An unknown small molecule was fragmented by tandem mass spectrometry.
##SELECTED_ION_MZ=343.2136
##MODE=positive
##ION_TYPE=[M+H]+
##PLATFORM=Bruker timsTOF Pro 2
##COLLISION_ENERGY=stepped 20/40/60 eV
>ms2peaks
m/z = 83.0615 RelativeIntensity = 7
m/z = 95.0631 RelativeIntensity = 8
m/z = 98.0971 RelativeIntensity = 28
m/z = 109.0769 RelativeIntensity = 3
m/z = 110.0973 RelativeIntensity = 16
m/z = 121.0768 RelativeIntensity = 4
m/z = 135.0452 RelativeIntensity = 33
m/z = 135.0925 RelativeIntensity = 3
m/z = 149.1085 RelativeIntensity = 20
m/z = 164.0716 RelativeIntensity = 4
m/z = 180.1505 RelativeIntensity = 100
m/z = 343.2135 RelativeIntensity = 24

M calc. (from [M+H]+): 343.2136 - 1.0073 = 342.2063 Da
33 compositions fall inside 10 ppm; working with C19H26N4O2 (+2.2 ppm; RDBE 9).
Fragment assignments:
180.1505 C10H18N3+, loss of C9H9NO2
164.0716 C9H10NO2+, loss of C10H17N3
149.1085 C9H13N2+, loss of C10H14N2O2
135.0452 C8H7O2+, loss of C11H20N4
121.0768 C7H9N2+, loss of C12H18N2O2
110.0973 C7H12N+, loss of C12H15N3O2
109.0769 C6H9N2+, loss of C13H18N2O2
98.0971 C6H12N+, loss of C13H15N3O2
83.0615 C4H7N2+, loss of C15H20N2O2
Here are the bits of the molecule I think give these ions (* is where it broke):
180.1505 *C1CCCN(C)C1c1cncn1C
164.0716 *CNCc1cccc2c1OCO2
135.0452 *Cc1cccc2c1OCO2
110.0973 *CC1CCCN(C)C1*
The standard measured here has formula C19H26N4O2 and structure CN1CCCC(CNCc2cccc3c2OCO3)C1c1cncn1C.
